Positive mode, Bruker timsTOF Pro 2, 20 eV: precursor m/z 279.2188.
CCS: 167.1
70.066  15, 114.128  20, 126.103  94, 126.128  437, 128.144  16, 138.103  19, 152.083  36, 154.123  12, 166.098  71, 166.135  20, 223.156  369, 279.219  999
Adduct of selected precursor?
[M+H]+
Write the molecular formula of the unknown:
C15H26N4O
Write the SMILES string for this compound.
Cc1nn(C)c(C)c1NC(=O)CN(CC(C)C)C1CC1
Can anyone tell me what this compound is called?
2-[cyclopropyl(2-methylpropyl)amino]-N-(1,3,5-trimethyl-1H-pyrazol-4-yl)acetamide
